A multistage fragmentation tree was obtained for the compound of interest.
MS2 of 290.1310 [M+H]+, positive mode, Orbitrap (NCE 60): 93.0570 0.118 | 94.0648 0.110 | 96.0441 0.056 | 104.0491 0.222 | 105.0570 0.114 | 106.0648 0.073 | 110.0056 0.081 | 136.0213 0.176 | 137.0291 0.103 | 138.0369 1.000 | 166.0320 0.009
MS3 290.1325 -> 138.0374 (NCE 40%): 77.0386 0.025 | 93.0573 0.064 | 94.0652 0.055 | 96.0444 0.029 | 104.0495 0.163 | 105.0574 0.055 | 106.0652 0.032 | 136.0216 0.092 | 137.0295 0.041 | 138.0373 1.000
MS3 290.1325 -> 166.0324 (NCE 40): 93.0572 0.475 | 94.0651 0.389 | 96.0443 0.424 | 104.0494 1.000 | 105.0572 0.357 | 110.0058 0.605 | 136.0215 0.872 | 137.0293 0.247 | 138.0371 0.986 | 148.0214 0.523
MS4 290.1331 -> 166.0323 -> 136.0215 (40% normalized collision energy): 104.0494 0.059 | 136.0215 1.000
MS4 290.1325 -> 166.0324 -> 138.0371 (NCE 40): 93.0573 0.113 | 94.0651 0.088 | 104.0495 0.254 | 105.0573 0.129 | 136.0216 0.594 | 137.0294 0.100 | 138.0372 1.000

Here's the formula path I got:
C15H20N3OS+ -(C8H12N2O)-> C7H8NS+
C15H20N3OS+ -(C7H12N2)-> C8H8NOS+ -(CH2O)-> C7H6NS+
C15H20N3OS+ -(C7H12N2)-> C8H8NOS+ -(CO)-> C7H8NS+
Provide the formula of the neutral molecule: C15H19N3OS. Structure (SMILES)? c1(SCC)cccnc1C(=O)N1CCC(C)(C#N)CC1.
